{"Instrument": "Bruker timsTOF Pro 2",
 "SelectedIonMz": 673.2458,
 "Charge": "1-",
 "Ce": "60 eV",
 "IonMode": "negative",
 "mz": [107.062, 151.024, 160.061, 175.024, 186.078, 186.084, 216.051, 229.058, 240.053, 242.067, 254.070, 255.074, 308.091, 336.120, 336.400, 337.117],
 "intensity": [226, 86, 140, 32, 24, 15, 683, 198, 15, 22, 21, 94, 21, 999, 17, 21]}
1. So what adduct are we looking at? [2M-H]-
2. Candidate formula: C14H14F3N7
3. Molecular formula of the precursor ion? C28H27F6N14-
4. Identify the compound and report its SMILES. Cc1cc(N2CCC(c3ncc[nH]3)C2)n2nc(C(F)(F)F)nc2n1
